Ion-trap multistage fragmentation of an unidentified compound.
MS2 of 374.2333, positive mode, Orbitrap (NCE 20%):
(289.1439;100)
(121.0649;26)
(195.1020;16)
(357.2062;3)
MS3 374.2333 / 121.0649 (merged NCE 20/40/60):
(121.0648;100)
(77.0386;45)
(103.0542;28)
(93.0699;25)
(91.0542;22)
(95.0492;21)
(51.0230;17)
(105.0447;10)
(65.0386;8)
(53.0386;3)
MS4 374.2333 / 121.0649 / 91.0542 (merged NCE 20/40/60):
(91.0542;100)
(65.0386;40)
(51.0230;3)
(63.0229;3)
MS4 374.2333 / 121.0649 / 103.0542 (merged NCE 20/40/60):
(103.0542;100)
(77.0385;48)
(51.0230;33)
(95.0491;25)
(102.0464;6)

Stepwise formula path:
C22H32NO4+, minus C14H23NO3 gives C8H9O+, minus CH2O gives C7H7+
C22H32NO4+, minus C14H23NO3 gives C8H9O+, minus H2O gives C8H7+
1. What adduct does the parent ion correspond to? [M+NH4]+
2. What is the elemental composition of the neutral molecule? C22H28O4
3. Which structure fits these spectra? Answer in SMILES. COc1cc(CCc2ccc(OCC=C(C)C)cc2)cc(OC)c1OC
